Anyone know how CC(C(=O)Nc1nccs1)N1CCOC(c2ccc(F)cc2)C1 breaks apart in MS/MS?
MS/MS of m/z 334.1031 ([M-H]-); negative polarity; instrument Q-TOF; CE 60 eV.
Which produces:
above 30% of base peak: 97.995 [C3H2N2S-],99.003 [C3H3N2S-]. 5-30%: 145.013,152.079,152.082,152.087,276.119. below 5%: 152.084.
